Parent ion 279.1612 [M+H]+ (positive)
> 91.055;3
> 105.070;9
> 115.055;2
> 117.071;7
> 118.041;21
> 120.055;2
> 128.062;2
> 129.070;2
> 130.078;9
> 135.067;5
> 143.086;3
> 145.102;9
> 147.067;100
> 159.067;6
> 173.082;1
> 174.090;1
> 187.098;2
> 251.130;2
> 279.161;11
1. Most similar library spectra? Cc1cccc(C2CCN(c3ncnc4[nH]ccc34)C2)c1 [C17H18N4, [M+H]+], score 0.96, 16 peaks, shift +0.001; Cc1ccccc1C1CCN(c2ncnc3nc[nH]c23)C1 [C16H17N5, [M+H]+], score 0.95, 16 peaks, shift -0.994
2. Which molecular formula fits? C17H18N4
3. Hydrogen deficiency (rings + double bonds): 11
4. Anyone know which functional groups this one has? benzene ring; pyrrolidine; pyrimidine
5. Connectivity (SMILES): c1ccc(C2CCN(c3ncnc4[nH]ccc34)C2)c(C)c1
6. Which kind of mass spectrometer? Bruker timsTOF Pro 2
7. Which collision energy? 40 eV
8. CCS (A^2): 168.8
